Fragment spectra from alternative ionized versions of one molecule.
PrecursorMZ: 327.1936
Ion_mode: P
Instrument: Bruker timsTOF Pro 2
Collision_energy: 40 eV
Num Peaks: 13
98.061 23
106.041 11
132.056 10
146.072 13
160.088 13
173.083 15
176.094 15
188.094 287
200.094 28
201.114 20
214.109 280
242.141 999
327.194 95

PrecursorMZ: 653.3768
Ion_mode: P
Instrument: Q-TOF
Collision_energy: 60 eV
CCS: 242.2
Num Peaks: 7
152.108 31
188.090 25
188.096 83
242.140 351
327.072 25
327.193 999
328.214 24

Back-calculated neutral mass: 326.1863 from 327.1936 as [M+H]+; 326.1848 from 653.3768 as [2M+H]+.
Question: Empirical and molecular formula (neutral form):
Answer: C17H22N6O
Question: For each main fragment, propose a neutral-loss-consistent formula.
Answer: from the [2M+H]+ precursor, 327.193 C17H23N6O+; 242.140 C13H16N5+; 152.108 C9H14NO+
Question: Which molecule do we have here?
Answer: 1-{1-[6-(3-methyl-1H-pyrazol-1-yl)pyridazin-3-yl]piperidin-3-yl}pyrrolidin-2-one
Question: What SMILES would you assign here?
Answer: Cc1ccn(-c2ccc(N3CCCC(N4CCCC4=O)C3)nn2)n1
